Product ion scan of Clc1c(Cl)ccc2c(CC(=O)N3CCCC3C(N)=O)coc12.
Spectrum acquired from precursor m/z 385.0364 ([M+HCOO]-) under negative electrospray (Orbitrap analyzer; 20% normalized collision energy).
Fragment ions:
major (above 30% of base peak) at m/z 44.9981, 339.0309 [C15H13Cl2N2O3-].
moderate (5-30%) at m/z 224.9518 [C10H3Cl2O2-], 239.0828 [C14H11N2O2-], 296.0251 [C14H12Cl2NO2-].
minor (below 5%) at m/z 139.0515 [C6H7N2O2-], 160.9569, 174.0562, 184.0405 [C11H6NO2-], 312.0202 [C14H12Cl2NO3-].
